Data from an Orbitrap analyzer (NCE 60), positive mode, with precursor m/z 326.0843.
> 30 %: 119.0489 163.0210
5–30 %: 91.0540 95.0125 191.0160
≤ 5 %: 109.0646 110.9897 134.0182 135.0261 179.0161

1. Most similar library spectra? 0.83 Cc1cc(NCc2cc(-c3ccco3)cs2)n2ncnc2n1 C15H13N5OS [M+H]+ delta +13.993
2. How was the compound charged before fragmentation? [M+H]+
3. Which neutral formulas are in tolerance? C10H16F5NO3S (-0.3 ppm), C18H15NO3S (-0.7 ppm), C11H9F6N5 (+2.5 ppm), C10H14ClF6N3 (-3.1 ppm), C13H15F4NO2S (+3.3 ppm); 33 CHNOPSFCl formulas within 5 ppm
4. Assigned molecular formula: C18H15NO3S
5. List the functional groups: amide, ketone, benzene ring, furan, thiophene
6. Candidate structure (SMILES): Cc1ccccc1C(=O)NCc1ccc(C(=O)c2ccco2)s1
